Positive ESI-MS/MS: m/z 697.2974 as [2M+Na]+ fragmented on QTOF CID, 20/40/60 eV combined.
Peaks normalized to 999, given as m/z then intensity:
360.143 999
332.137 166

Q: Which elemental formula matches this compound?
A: C18H19N5O2
Q: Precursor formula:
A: C36H38N10NaO4+
Q: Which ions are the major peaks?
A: 360.143 C18H19N5NaO2+
Q: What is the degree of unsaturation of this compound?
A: 12
Q: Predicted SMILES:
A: COc1ccccc1CCC(=O)Nc1ccc(C)c(-n2cnnn2)c1
